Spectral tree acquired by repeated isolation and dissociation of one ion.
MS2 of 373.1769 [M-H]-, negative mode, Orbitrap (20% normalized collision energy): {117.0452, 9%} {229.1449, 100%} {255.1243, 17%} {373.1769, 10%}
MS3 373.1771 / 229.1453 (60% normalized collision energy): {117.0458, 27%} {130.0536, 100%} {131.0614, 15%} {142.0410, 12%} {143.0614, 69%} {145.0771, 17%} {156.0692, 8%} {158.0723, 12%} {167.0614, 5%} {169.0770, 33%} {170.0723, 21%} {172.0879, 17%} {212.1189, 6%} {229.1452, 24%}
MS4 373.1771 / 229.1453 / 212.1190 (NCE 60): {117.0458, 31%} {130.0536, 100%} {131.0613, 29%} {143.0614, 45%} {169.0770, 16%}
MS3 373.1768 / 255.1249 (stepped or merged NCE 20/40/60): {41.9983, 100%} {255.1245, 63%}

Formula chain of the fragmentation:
C21H21N6O-, minus C8H4N2O gives C13H17N4-, minus H3N gives C13H14N3-
C21H21N6O-, minus C7H6N2 gives C14H15N4O-
Question: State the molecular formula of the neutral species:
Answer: C21H22N6O
Question: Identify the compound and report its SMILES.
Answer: CN1CCC(NC(=O)Nc2ccc(C#N)cc2)CC1c1nc2ccccc2[nH]1
Question: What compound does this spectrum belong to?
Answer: Glasdegib
